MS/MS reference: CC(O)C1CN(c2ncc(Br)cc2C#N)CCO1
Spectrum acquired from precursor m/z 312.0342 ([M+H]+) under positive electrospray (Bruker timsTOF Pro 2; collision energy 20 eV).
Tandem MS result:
223.9826[1.00], 235.9822[0.03], 237.9981[0.04], 249.9984[0.11], 276.0153[0.04], 276.9982[0.05], 294.0249[0.37], 312.0350[0.13]
CCS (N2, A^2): 158.5
